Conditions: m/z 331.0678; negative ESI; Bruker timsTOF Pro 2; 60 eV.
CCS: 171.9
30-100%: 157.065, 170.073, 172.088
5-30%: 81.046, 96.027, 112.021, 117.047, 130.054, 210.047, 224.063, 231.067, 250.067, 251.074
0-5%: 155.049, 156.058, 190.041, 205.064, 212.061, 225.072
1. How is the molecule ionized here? [M-H]-
2. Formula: C15H13FN4O2S
3. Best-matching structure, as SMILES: c1(-c2cccc(NS(=O)(=O)c3cncc(F)c3)c2)nccn1C
